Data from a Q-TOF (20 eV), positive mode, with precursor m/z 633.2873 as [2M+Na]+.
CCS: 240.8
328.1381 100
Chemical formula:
C14H19N5O3
